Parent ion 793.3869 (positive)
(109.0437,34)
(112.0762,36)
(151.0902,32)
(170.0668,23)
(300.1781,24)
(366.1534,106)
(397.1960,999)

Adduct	[2M+H]+
Formula	C20H29FN2O3S
Fragments	366.1534 C19H25FNO3S+; 112.0762 C6H10NO+
Rdbe	7
Groups	amide, benzene ring, morpholine, aryl fluoride
Smiles	C1CC2(CCS1(=O)=NC)CN(C(=O)C(C)CCc1ccccc1F)CCO2
Name	4-[4-(2-fluorophenyl)-2-methylbutanoyl]-9-(methylimino)-1-oxa-9lambda6-thia-4-azaspiro[5.5]undecan-9-one
Instrument	Bruker timsTOF Pro 2
Collision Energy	60 eV
Ccs	270.8
